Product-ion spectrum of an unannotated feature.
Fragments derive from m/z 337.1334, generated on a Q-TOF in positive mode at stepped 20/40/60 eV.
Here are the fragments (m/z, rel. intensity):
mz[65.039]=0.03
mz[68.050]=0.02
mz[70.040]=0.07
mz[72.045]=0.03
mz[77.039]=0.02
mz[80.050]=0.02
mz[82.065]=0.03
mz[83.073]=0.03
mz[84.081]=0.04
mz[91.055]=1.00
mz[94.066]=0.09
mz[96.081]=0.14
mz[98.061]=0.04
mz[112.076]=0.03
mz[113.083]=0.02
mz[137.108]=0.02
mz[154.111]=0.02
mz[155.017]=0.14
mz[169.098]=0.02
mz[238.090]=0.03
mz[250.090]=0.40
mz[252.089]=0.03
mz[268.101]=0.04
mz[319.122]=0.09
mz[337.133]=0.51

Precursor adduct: [M+H]+. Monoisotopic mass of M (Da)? 336.1256. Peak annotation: 319.122 C15H19N4O2S+, 250.090 C13H16NO2S+, 155.017 C7H7O2S+, 98.061 C5H8NO+, 96.081 C6H10N+, 94.066 C6H8N+, 91.055 C7H7+, 70.040 C2H4N3+. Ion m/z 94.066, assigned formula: C6H8N+. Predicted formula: C15H20N4O3S. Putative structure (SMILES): O=S(=O)(c1ccccc1C)N1CCCC(O)(Cn2ccnn2)C1. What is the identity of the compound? 1-(2-methylbenzenesulfonyl)-3-[(1H-1,2,3-triazol-1-yl)methyl]piperidin-3-ol.
